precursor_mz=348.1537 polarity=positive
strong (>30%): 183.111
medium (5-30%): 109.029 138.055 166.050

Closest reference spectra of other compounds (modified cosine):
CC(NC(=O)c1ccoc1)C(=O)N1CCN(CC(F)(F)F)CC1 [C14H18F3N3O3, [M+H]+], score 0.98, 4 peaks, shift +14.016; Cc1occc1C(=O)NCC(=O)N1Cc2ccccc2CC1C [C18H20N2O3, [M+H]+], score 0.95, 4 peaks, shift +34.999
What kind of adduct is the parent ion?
[M+H]+
Monoisotopic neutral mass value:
347.1457
Molecular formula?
C15H20F3N3O3
Elucidated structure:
Cc1occc1C(=O)NCC(=O)N1CCN(CC(F)(F)F)C(C)C1
Instrument:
Bruker timsTOF Pro 2
CE:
20 eV
CCS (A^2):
178.0
